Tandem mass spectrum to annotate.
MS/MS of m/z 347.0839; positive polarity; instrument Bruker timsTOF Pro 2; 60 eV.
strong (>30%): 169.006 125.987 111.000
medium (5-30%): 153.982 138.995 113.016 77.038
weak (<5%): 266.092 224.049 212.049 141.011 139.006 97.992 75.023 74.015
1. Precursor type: [M+H]+
2. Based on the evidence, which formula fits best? C14H19ClN2O4S
3. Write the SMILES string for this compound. C(C1CCN(C(=O)c2ccc(Cl)cc2OC)CC1)S(N)(=O)=O
